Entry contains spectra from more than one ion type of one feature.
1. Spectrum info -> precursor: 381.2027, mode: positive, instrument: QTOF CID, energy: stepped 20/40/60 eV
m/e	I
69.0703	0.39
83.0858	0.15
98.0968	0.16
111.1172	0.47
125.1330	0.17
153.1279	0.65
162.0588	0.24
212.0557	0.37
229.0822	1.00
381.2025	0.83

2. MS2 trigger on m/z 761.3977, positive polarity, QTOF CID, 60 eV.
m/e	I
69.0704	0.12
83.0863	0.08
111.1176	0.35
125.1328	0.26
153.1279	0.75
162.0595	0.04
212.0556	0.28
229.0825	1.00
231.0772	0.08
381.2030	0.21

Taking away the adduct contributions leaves 380.1954 from 381.2027 as [M+H]+; 380.1952 from 761.3977 as [2M+H]+.
Provide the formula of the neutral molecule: C17H30F2N2O3S
Fragment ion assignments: from the [M+H]+ precursor, 212.0557 C7H12F2NO2S+; 162.0588 C6H12NO2S+; 153.1279 C10H17O+; 111.1172 C8H15+; 69.0703 C5H9+
Which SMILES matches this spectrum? CC1(C)CCCCC1CC(=O)NCC1CCN(S(=O)(=O)C(F)F)CC1
